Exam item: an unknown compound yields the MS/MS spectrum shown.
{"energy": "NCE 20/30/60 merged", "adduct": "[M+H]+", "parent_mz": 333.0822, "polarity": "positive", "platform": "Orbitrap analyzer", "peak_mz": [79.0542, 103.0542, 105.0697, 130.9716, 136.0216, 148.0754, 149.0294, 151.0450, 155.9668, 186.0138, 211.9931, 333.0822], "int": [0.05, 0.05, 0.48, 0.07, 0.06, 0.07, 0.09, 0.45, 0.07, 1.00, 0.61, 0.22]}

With [M+H]+ as the ion type, we get M = 333.0822 - 1.0073 = 332.0749.
38 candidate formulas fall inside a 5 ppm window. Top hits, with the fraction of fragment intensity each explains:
C16H17N2O2PS +0.3 ppm, 100%
C17H17ClN2OS -0.3 ppm, 100%
C7H15ClF2N8OS +0.9 ppm, 96%
C13H18FN2O3PS -3.2 ppm, 100%
C14H18ClFN2O2S -3.7 ppm, 100%
Tie-break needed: C17H17ClN2OS = C16H17N2O2PS on fragment coverage. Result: C17H17ClN2OS (-0.3 ppm, RDBE 10).
Fragment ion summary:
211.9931 C9H7ClNOS+, loss of C8H11N
186.0138 C8H9ClNS+, loss of C9H9NO
155.9668 C6H3ClNS+, loss of C11H15NO
151.0450 C8H9NS+, loss of C9H9ClNO
149.0294 C8H7NS+, loss of C9H11ClNO
148.0754 C9H10NO+, loss of C8H8ClNS
136.0216 C7H6NS+, loss of C10H12ClNO
105.0697 C8H9+, loss of C9H9ClN2OS
79.0542 C6H7+, loss of C11H11ClN2OS
Possible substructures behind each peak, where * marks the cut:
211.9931 *C(=O)c1cc2sc(Cl)cc2n1CC
186.0138 *c1cc2sc(Cl)cc2n1CC
155.9668 *c1cc2sc(Cl)cc2n1*
151.0450 *c1cc2c(cc(*)n2CC)s1
Formula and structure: C17H17ClN2OS; CCn1c(C(=O)NCCc2ccccc2)cc2sc(Cl)cc21
